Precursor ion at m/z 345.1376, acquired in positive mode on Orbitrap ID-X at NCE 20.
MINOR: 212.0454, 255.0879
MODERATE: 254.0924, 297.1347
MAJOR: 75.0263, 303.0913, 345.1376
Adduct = [M+H]+
Neutral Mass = 344.1307
Precursor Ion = C17H21N4O2S+
Fragments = 303.0913 C14H15N4O2S+; 297.1347 C16H17N4O2+; 255.0879 C13H11N4O2+; 254.0924 C14H12N3O2+; 75.0263 C3H7S+
Neutral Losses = C3H6 (propene) to 303.0913; CH4S (methanethiol) to 297.1347
Formula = C17H20N4O2S
Rdbe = 10
Groups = amide, thioether, pyridine, furan, pyrazole
Smiles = CSCCNC(=O)c1cc(-c2ccco2)nc2c1cnn2C(C)C
